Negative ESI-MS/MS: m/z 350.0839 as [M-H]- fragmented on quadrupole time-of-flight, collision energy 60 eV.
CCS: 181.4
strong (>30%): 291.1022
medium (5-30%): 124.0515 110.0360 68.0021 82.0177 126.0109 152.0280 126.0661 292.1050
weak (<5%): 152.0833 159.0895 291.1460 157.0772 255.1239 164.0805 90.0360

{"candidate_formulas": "C15H18ClN5OS (-2.5 ppm), C13H23ClN3O2PS (-7.2 ppm), C18H22ClNS2 (+8.4 ppm); 99 CHNOPSFCl formulas within 10 ppm", "formula": "C15H18ClN5OS", "fragments": "152.0833 C7H10N3O-, 152.0280 C8H7ClN-, 126.0109 C6H5ClN-, 68.0021 C2N2O-", "smiles": "O=C(CN1CCCN(c2ccccc2Cl)CC1)Nc1nncs1"}
